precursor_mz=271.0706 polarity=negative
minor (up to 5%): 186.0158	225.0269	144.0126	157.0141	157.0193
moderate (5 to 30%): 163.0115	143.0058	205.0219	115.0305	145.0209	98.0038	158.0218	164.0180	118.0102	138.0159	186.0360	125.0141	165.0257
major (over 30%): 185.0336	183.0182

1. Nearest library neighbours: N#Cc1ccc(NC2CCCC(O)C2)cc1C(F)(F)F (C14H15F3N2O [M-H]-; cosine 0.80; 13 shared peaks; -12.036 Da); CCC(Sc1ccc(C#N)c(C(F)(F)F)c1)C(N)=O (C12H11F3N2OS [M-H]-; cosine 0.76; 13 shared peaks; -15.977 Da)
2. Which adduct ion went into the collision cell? [M-H]-
3. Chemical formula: C12H11F3N2O2
4. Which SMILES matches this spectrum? CCOCC(=O)Nc1ccc(C#N)c(C(F)(F)F)c1
5. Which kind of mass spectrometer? Bruker timsTOF Pro 2
6. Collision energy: 60 eV
7. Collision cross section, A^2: 155.5
